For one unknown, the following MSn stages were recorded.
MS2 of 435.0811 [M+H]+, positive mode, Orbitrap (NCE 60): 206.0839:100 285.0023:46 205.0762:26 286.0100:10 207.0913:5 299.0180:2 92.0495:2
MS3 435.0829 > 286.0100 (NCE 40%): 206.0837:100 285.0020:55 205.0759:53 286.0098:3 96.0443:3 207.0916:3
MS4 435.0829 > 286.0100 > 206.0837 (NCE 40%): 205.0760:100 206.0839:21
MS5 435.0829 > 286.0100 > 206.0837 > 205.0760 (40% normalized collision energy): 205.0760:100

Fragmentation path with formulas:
C22H20BrN4O+ -(C8H9N2O)-> C14H11BrN2+ -(BrH)-> C14H10N2+ -(H)-> C14H9N2+
Give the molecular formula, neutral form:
C22H19BrN4O
Assigned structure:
O=C(CCc1c(-c2ccc(Br)cc2)nc2ccccn12)NCc1cccnc1
Can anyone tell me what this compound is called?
3-[2-(4-BROMOPHENYL)IMIDAZO[1,2-A]PYRIDIN-3-YL]-N-[(PYRIDIN-3-YL)METHYL]PROPANAMIDE
